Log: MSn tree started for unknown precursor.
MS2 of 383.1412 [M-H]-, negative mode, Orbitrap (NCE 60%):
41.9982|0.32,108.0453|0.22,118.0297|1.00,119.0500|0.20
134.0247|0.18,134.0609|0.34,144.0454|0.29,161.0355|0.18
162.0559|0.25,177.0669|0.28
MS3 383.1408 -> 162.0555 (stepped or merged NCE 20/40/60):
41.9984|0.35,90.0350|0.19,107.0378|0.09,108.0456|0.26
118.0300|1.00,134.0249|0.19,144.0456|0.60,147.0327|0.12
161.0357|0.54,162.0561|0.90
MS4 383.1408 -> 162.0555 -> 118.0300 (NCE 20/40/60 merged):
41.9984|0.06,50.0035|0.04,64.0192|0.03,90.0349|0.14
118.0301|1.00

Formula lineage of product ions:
C21H20FN2O4- -(C12H12FNO2)-> C9H8NO2- -(C2H4O)-> C7H4NO-
Proposed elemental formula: C21H21FN2O4
What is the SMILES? CC1Oc2c(cccc2C(=O)NC2(c3ccc(F)cc3)CCOCC2)NC1=O
